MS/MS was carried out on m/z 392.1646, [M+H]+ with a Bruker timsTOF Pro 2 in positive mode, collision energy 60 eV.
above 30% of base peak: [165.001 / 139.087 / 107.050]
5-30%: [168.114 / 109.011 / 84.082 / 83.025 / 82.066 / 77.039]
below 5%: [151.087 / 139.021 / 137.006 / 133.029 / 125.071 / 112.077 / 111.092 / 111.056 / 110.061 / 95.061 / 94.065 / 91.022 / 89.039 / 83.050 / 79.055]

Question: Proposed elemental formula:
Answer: C19H25N3O4S
Question: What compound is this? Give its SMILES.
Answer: Cc1noc(C2CCCN(C(=O)Cc3ccc(S(=O)(=O)C(C)C)cc3)C2)n1
Question: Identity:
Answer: 1-[3-(3-methyl-1,2,4-oxadiazol-5-yl)piperidin-1-yl]-2-[4-(propane-2-sulfonyl)phenyl]ethan-1-one
